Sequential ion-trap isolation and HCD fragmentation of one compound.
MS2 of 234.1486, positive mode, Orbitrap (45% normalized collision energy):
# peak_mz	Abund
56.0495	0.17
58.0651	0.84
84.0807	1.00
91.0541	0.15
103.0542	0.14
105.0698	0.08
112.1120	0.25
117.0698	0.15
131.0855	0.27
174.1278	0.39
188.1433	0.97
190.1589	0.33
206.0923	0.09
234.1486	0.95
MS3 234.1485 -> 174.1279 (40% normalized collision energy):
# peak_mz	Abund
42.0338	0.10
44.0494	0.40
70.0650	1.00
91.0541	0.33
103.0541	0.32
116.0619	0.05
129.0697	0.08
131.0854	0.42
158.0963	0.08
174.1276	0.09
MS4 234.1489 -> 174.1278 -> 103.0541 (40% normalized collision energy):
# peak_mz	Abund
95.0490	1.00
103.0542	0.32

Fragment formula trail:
C14H20NO2+ -(C2H4O2)-> C12H16N+ -(C4H9N)-> C8H7+
Adduct: [M+H]+
Formula: C14H19NO2
Smiles: CCN1CCC(C(=O)O)(c2ccccc2)CC1
